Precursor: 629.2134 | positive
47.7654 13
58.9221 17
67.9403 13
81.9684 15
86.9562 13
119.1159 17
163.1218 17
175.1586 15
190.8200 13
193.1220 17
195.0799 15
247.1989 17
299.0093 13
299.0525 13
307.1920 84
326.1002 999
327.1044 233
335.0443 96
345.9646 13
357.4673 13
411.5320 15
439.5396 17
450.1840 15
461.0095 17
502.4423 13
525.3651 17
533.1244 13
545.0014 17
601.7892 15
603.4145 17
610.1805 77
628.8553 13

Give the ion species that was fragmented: [2M+Na]+. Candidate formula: C17H13N5O. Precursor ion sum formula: C34H26N10NaO2+. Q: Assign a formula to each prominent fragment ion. 326.1002 C17H13N5NaO+. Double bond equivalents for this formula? 14. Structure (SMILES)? O=C(Nc1cccc(-c2nnc[nH]2)c1)c1cccc2cc[nH]c12. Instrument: Bruker timsTOF Pro 2. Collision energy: 20 eV. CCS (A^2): 282.3.
